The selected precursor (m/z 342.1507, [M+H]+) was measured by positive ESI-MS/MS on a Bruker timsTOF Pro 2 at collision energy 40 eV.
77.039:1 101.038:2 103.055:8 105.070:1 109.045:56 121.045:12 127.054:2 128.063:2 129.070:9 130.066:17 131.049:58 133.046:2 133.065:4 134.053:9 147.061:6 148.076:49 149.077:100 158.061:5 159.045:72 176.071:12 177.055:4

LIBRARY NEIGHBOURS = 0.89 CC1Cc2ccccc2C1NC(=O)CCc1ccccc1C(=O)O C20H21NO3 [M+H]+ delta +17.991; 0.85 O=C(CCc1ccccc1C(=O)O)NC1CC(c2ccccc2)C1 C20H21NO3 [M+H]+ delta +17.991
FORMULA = C20H20FNO3
SMILES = O=C(CCc1ccccc1C(=O)O)NC1(c2ccccc2F)CCC1
